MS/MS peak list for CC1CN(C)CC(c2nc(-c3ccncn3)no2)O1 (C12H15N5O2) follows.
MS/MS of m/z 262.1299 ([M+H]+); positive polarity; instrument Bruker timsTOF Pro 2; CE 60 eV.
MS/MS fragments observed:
strong (>30%): 106.040 [C5H4N3+] 86.097 [C5H12N+] 84.081 [C5H10N+] 79.030 [C4H3N2+]
medium (5-30%): 122.034 [C5H4N3O+] 121.051 [C5H5N4+] 114.092 [C6H12NO+] 96.081 [C6H10N+] 85.089 [C5H11N+] 81.058 [C5H7N+] 80.050 [C5H6N+] 70.066 [C4H8N+]
CCS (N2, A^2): 169.1
